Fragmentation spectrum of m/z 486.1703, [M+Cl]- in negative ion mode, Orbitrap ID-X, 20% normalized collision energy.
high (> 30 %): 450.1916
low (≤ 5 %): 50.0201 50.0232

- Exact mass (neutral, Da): 451.2008
- What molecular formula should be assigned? C27H25N5O2
- SMILES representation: c1cc(OC)cc2ncnc(Nc3cc(NC(=O)c4cccc(C(C)(C)C#N)c4)ccc3C)c12
